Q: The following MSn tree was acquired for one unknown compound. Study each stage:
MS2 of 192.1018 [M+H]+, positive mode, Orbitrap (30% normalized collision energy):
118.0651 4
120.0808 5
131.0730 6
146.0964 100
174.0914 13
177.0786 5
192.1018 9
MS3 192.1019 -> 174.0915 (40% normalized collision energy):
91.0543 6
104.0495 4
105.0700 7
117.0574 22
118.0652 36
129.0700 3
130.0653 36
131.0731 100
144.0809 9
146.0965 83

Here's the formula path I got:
C11H14NO2+ -(H2O)-> C11H12NO+
Deduce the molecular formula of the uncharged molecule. C11H13NO2. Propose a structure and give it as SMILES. CN1CC(C(=O)O)Cc2ccccc21.
